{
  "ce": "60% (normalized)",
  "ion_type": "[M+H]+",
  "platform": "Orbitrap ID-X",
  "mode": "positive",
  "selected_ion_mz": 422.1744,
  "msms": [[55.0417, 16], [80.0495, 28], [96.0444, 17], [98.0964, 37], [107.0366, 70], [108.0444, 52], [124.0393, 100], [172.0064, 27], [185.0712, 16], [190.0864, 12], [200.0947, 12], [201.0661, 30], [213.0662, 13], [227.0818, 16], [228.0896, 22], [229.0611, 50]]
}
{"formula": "C20H27N3O5S", "smiles": "COc1ccc(OC)c(NC(=O)c2cc(S(=O)(=O)N3CCCC(C)C3)cn2C)c1"}
